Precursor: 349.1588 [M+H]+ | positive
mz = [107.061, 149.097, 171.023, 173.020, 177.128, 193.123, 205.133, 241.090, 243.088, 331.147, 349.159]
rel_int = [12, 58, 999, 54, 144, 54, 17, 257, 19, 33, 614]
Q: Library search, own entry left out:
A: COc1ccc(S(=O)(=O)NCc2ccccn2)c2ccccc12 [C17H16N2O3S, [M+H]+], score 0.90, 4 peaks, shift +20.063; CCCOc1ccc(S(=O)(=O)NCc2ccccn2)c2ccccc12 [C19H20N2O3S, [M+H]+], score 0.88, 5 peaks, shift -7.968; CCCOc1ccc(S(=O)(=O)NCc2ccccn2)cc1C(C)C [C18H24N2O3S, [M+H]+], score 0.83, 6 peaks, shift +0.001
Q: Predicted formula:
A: C18H24N2O3S
Q: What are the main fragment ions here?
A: 331.147 C18H23N2O2S+, 241.090 C12H17O3S+, 177.128 C12H17O+, 149.097 C10H13O+
Q: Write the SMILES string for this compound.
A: CCOc1cc(C)c(S(=O)(=O)NCc2ccccn2)cc1C(C)C
Q: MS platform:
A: Bruker timsTOF Pro 2
Q: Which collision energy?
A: 20 eV
Q: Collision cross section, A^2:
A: 189.2
